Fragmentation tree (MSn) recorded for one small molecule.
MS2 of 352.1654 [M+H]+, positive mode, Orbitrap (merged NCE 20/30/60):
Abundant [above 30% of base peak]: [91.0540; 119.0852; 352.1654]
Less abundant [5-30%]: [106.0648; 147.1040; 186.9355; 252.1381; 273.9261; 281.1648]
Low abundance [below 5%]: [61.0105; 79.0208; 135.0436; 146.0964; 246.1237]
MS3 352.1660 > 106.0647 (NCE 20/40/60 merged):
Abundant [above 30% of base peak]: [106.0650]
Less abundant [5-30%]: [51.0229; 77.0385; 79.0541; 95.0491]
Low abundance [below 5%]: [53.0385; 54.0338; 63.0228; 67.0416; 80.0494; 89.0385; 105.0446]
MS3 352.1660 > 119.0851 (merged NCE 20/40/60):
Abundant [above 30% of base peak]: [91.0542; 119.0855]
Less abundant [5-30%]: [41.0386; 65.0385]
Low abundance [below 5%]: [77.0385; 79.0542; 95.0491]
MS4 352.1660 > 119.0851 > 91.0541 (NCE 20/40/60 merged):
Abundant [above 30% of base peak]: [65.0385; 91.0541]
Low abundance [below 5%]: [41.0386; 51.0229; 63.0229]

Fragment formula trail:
C20H22N3O3+ -(C13H14N2O3)-> C7H8N+
C20H22N3O3+ -(C11H11N3O3)-> C9H11+ -(C2H4)-> C7H7+
Elemental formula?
C20H21N3O3
Translate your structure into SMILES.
CC(C)(C(=O)Nc1ccc(CC2NC(=O)NC2=O)cc1)c1ccccc1
